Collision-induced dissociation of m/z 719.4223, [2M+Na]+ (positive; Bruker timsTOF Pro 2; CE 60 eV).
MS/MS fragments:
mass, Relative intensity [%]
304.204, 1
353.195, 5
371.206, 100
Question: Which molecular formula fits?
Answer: C18H28N4O3
